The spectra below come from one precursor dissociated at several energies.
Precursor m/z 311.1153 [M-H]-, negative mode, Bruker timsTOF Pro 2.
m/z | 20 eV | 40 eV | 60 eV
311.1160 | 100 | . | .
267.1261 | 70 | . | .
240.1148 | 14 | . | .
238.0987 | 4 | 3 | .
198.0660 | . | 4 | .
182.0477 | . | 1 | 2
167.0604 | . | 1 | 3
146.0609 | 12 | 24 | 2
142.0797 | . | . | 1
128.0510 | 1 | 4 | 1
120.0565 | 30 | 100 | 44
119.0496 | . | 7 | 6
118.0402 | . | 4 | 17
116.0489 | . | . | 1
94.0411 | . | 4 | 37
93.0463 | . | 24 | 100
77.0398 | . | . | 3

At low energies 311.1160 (C16H15N4O3-) dominates the spectrum; 93.0463 (C5H5N2-) does so at high energies.
{"fragments": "267.1261 C15H15N4O-; 146.0609 C9H8NO-; 120.0565 C6H6N3-; 118.0402 C6H4N3-; 94.0411 C4H4N3-; 93.0463 C5H5N2-", "formula": "C16H16N4O3", "name": "3-[4-(pyrazin-2-yl)piperazine-1-carbonyl]benzoic acid", "smiles": "n1ccncc1N1CCN(C(=O)c2cccc(C(=O)O)c2)CC1"}
